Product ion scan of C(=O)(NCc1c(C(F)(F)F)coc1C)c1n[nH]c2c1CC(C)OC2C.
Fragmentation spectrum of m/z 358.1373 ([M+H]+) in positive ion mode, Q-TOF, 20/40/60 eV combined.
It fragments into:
DOMINANT (above 30% of base peak): m/z 163.037 [C7H6F3O+]; 179.082
INTERMEDIATE (5-30%): m/z 95.030; 115.036 [C6H5F2+]; 135.056; 196.109 [C9H14N3O2+]
MINOR (below 5%): m/z 143.031; 298.120 [C16H16N3O3+]; 358.138 [C16H19F3N3O3+]
CCS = 177.5
